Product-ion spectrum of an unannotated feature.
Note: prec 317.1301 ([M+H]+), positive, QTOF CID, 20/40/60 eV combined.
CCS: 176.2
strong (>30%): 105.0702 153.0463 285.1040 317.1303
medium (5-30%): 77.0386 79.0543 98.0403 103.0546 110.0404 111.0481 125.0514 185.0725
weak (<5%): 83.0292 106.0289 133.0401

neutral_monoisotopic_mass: 316.1223
Fragmentation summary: 285.1040 C16H14FN2O2+; 153.0463 C7H6FN2O+; 111.0481 C6H6FN+; 110.0404 C6H5FN+; 105.0702 C8H9+
Deduce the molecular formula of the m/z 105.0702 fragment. C8H9+
Identify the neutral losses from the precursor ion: CH4O (methanol) to 285.1040
Are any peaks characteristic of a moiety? 77.0386 = phenyl
Q: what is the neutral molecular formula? C17H17FN2O3
Putative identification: methyl N-{2-fluoro-5-[2-(4-methylphenyl)acetamido]phenyl}carbamate
Propose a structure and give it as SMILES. COC(=O)Nc1cc(NC(=O)Cc2ccc(C)cc2)ccc1F
